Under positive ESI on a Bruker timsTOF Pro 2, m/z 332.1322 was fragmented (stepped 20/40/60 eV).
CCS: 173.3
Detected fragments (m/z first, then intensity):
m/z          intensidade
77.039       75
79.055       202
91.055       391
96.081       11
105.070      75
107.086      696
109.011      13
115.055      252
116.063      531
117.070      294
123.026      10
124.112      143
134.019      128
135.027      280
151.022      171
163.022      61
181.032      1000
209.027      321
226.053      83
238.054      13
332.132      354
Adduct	[M+H-H2O]+
Diagnostic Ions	91.055 = benzyl/tropylium
Formula	C18H23NO4S
Smiles	O=C(NCC1(C2(O)CCC2)CC1)C1CCS(=O)(=O)c2ccccc21
